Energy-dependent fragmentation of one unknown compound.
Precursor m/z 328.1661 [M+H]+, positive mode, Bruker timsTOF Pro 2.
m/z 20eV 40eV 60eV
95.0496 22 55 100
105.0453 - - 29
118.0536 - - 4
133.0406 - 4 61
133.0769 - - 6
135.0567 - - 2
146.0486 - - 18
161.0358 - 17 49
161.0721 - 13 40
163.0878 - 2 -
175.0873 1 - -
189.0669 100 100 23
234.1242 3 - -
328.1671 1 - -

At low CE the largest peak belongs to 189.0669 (C10H9N2O2+); by high CE, 95.0496 (C6H7O+) is largest.
FRAGMENTS: 189.0669 C10H9N2O2+, 161.0721 C9H9N2O+, 161.0358 C8H5N2O2+, 146.0486 C8H6N2O+, 133.0406 C7H5N2O+, 105.0453 C6H5N2+, 95.0496 C6H7O+
FORMULA: C18H21N3O3
SMILES: CCN(Cc1occc1C)C(=O)c1ccc2c(c1)[nH]c(=O)n2CC
